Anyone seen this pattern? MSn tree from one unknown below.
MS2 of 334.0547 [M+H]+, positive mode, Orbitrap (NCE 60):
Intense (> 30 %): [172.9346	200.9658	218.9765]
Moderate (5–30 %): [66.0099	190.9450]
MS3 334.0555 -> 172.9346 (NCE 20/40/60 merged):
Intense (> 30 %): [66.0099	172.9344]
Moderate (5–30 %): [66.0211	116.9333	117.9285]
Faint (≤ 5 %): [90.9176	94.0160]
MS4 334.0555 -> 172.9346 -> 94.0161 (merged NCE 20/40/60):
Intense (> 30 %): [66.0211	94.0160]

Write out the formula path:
C15H17BrN3O+ -(C11H15N)-> C4H2BrN2O+
Anyone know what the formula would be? C15H16BrN3O
Enter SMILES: CCn1cc(Br)c(C(=O)Nc2ccc3c(c2)CCC3)n1
